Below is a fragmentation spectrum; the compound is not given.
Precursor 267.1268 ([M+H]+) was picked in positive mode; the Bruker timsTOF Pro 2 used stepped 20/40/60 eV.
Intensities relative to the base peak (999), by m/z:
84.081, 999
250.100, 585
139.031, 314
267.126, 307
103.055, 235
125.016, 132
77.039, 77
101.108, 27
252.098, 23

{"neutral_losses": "H3N (ammonia) to 250.100", "formula": "C14H19ClN2O", "rdbe": "6", "smiles": "NC1CCCN(C(=O)CCc2ccccc2Cl)C1"}
